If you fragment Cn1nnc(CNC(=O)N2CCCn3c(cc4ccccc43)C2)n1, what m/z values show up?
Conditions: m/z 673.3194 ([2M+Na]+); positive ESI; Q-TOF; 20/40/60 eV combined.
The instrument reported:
(291.1215, 52),(320.1483, 89),(348.1548, 999) [C16H19N7NaO+]
Collision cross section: 242.4
